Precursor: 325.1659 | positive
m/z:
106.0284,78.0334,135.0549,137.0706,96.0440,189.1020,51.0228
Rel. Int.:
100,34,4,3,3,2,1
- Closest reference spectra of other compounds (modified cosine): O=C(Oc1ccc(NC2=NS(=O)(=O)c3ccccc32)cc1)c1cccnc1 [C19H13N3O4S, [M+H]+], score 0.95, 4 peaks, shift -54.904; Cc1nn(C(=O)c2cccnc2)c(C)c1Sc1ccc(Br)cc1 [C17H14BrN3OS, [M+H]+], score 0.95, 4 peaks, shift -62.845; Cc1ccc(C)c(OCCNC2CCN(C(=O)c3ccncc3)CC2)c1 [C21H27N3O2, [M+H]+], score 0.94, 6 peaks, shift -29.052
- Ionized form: [M+H]+
- Which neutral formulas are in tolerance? C18H20N4O2 (0.0 ppm), C9H22FN8O2P (-0.3 ppm), C10H21F5N4O2 (+0.5 ppm); 18 CHNOPSFCl formulas within 5 ppm
- Write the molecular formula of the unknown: C18H20N4O2
- Major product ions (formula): 135.0549 C7H7N2O+, 106.0284 C6H4NO+, 78.0334 C5H4N+
- Instrument: Orbitrap ID-X
- CE: NCE 60
